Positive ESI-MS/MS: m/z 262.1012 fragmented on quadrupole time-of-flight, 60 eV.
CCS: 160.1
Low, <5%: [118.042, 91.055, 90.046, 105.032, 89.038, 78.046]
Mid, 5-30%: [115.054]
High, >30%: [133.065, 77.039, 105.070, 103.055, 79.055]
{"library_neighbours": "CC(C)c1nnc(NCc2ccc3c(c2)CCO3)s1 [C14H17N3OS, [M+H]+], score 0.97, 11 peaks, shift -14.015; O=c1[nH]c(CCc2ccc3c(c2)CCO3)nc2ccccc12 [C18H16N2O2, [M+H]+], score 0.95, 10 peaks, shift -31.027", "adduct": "[M+H]+", "neutral_mass": "261.0936", "formula": "C13H15N3OS", "smiles": "CCc1nnc(NCc2ccc3c(c2)CCO3)s1"}
